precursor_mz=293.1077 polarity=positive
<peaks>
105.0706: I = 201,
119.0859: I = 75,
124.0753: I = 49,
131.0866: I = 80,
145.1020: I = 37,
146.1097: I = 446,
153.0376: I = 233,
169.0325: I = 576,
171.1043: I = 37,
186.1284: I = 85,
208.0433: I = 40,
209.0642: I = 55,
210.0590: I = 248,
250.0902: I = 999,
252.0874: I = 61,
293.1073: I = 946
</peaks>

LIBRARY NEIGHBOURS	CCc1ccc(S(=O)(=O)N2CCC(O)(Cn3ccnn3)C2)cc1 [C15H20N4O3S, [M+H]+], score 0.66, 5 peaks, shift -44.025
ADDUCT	[M+H]+
CANDIDATE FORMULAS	C13H16N4O2S (+3.5 ppm), C15H14F2N2O2 (-6.5 ppm), C7H19Cl2FN6O (+7.8 ppm), C10H20N4O2S2 (-8.0 ppm); 42 CHNOPSFCl formulas within 10 ppm
FORMULA	C13H16N4O2S
PRECURSOR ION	C13H17N4O2S+
SMILES	Cc1ccc(S(=O)(=O)Cc2nnnn2C2CC2)cc1C
INSTRUMENT	Bruker timsTOF Pro 2
COLLISION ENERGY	20 eV
CCS	166.2
